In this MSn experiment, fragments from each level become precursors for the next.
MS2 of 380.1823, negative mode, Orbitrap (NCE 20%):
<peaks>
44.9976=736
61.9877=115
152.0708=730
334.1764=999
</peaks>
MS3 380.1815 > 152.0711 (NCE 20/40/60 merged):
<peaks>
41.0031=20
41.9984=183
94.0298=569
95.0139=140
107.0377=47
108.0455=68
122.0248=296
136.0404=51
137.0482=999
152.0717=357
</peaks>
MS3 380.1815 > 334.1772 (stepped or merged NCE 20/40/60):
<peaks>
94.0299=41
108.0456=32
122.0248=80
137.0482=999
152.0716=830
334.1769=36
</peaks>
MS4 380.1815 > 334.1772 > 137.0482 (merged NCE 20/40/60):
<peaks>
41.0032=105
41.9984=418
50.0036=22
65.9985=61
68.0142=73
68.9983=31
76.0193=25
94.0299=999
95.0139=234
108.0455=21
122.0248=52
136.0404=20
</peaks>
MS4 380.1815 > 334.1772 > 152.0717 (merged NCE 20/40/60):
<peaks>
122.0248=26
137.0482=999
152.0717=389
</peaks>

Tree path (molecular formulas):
C18H26N3O6- -(C10H16N2O4)-> C8H10NO2-
C18H26N3O6- -(CH2O2)-> C17H24N3O4- -(C10H17N2O2)-> C7H7NO2-
C18H26N3O6- -(CH2O2)-> C17H24N3O4- -(C9H14N2O2)-> C8H10NO2-
- Note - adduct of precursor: [M+HCOO]-
- What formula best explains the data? C17H25N3O4
- Name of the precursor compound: 1-(3,5-Dimethoxyphenyl)-3-[1-(oxan-4-yl)azetidin-3-yl]urea
- Report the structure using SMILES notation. COc1cc(NC(=O)NC2CN(C3CCOCC3)C2)cc(OC)c1
